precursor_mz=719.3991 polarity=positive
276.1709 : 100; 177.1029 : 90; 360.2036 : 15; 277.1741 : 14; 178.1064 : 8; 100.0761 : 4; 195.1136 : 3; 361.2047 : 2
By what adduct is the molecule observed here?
[2M+H]+
Exact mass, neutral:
359.1957
Formula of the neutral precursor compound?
C18H25N5O3
SMILES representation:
COC1CC(c2nnc(C)o2)N(C(=O)c2cc(C3CCCCC3)n[nH]2)C1
MS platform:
Bruker timsTOF Pro 2
Energy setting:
60 eV
CCS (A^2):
267.9
